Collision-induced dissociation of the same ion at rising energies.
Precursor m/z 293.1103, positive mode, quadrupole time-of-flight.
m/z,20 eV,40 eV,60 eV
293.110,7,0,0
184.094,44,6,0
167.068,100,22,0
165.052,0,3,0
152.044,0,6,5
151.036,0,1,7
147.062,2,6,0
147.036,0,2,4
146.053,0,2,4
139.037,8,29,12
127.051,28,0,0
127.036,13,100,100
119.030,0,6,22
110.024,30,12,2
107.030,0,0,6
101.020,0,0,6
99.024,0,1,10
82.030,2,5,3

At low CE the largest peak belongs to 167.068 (C10H9F2+); by high CE, 127.036 (C7H5F2+) is largest.
What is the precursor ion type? [M+H]+
Assign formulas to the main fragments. 184.094 C10H12F2N+, 167.068 C10H9F2+, 139.037 C8H5F2+, 127.051 C5H7N2O2+, 127.036 C7H5F2+, 110.024 C5H4NO2+
What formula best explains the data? C15H14F2N2O2
Annotation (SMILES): O=C(Cc1ccon1)NCC1(c2ccc(F)cc2F)CC1
